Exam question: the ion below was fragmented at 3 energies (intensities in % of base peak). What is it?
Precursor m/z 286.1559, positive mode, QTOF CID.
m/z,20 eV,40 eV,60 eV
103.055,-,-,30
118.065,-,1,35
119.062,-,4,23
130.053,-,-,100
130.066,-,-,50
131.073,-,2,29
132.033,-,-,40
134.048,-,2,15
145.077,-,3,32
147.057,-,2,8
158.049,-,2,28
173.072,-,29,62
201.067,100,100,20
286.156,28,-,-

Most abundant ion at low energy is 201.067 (C11H9N2O2+); at high energy it is 130.053 (C8H6N2+).
Q: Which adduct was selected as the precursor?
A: [M+H]+
Q: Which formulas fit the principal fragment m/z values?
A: 201.067 C11H9N2O2+; 173.072 C10H9N2O+; 158.049 C9H6N2O+; 145.077 C9H9N2+; 134.048 C7H6N2O+; 132.033 C7H4N2O+; 130.053 C8H6N2+; 119.062 C7H7N2+
Q: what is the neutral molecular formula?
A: C16H19N3O2
Q: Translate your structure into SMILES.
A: C=C(C)CCNC(=O)c1ccc2[nH]c(=O)n(C3CC3)c2c1
